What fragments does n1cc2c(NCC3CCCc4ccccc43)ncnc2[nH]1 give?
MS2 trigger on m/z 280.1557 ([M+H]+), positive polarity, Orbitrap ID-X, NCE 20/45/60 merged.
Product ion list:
280.1558 | 100,
145.1009 | 80,
117.0696 | 41,
91.0539 | 22,
136.0615 | 20,
105.0695 | 15,
130.0774 | 12,
143.0853 | 6,
115.0539 | 5,
128.0617 | 3,
129.0695 | 3,
103.0539 | 2,
116.0617 | 2
